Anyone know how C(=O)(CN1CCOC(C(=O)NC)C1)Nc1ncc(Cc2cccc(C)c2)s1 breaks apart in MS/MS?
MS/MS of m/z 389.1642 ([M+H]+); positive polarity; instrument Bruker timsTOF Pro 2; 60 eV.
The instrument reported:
86.061; 57% = C4H8NO+ / 96.045; 19% = C5H6NO+ / 98.061; 44% = C5H8NO+ / 100.077; 15% = C5H10NO+ / 105.071; 8% = C8H9+
114.056; 58% = C5H8NO2+ / 157.098; 100% = C7H13N2O2+ / 205.081; 11% = C11H13N2S+
CCS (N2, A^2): 195.8
